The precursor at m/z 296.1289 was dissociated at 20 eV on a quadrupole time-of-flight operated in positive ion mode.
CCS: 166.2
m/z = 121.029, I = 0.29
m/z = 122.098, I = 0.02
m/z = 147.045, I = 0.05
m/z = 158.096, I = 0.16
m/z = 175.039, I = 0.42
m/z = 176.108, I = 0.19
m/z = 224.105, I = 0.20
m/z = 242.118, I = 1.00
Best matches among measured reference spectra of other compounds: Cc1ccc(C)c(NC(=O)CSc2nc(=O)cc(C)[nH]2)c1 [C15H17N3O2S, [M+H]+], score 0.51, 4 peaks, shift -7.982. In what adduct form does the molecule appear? [M+H-NH3]+. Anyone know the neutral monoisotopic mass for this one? 312.1474. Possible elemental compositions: C18H20N2O3 (+2.5 ppm), C12H21N6O2P (+5.8 ppm), C13H20F4N2O2 (+6.7 ppm), C14H26ClFO4 (-7.0 ppm); 36 CHNOPSFCl formulas within 10 ppm. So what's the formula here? C18H20N2O3. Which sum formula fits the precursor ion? C18H18NO3+. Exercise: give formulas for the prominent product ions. 242.118 C15H16NO2+; 176.108 C11H14NO+; 175.039 C10H7O3+; 158.096 C11H12N+; 147.045 C9H7O2+; 121.029 C7H5O2+. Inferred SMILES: CCc1ccccc1NC(=O)CCOc1ccccc1C(N)=O.
